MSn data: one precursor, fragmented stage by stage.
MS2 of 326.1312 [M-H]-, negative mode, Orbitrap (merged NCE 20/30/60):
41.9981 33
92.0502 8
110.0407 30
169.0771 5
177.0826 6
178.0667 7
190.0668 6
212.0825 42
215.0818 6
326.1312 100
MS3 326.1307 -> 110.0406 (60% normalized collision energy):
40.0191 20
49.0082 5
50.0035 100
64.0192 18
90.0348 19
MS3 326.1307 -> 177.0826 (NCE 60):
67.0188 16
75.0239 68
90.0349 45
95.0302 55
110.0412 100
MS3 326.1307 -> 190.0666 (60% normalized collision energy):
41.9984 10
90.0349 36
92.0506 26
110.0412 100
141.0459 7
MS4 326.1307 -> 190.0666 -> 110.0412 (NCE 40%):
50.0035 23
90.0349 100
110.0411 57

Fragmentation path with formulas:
C18H17FN3O2- -(C12H12N2O2)-> C6H5FN-
C18H17FN3O2- -(C8H7NO2)-> C10H10FN2-
State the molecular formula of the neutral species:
C18H18FN3O2
Structure, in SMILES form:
O=C(Nc1cccc(F)c1)NC1CCCN(c2ccccc2)C1=O
